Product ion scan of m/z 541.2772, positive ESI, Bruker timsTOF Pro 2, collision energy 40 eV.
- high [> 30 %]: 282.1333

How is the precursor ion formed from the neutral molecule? [2M+Na]+. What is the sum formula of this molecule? C13H17N5O.
